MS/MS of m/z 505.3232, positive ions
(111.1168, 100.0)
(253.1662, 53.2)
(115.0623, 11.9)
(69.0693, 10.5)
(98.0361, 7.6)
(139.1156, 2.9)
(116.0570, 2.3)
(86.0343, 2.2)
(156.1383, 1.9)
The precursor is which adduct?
[2M+H]+
Top-ranked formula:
C12H20N4O2
Rings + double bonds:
5
Functional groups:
amide
Give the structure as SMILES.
CC1(C(=O)NCc2nnc(N)o2)CCCCCC1
Instrument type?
Bruker timsTOF Pro 2
Collision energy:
40 eV
Collision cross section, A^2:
230.7
